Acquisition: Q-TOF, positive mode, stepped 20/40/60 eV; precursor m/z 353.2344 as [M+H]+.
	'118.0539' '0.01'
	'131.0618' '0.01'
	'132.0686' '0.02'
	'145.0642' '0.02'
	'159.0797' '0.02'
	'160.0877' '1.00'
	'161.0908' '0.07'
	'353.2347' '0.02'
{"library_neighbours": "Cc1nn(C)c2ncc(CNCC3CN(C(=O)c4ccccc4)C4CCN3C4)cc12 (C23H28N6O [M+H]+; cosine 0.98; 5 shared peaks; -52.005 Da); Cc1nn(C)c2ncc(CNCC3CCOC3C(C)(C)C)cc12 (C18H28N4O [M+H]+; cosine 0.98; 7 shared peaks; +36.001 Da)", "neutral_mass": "352.2263", "candidate_formulas": "C21H28N4O (+2.3 ppm), C17H36O5S (-3.5 ppm), C21H36S2 (+3.6 ppm), C13H32N6O3S (+4.2 ppm), C20H32O5 (+6.1 ppm); 26 CHNOPSFCl formulas within 10 ppm", "formula": "C21H28N4O", "rdbe": "10", "smiles": "CCC(C)(O)CN(Cc1ccccc1)Cc1cnc2c(c1)c(C)nn2C"}
